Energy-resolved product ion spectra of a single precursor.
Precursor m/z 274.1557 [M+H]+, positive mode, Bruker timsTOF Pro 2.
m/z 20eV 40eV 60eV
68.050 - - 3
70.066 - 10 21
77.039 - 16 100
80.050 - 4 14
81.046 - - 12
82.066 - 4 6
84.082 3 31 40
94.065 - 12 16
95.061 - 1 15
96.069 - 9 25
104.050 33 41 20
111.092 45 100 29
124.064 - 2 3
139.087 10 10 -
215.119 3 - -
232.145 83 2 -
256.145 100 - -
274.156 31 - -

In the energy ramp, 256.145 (C15H18N3O+) starts as the base peak and 77.039 (C6H5+) ends as it.
Question: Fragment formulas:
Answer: 256.145 C15H18N3O+; 232.145 C13H18N3O+; 139.087 C7H11N2O+; 111.092 C6H11N2+; 77.039 C6H5+
Question: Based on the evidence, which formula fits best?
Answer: C15H19N3O2
Question: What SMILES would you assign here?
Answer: CC(=O)Nc1c(C(C)C)n(C)n(-c2ccccc2)c1=O
